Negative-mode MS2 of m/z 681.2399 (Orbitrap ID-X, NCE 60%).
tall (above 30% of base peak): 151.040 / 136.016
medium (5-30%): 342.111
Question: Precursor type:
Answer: [M-H]-
Question: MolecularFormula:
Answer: C32H42O16
Question: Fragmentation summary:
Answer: 342.111 C19H18O6-, 151.040 C8H7O3-
Question: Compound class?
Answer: Lignans, neolignans and related compounds / Lignan glycosides
Question: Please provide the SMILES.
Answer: COc1cc(C2OCC3C(c4ccc(OC5OC(CO)C(O)C(O)C5O)c(OC)c4)OCC23)ccc1OC1OC(CO)C(O)C(O)C1O
Question: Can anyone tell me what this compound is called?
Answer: Pinoresinol diglucoside
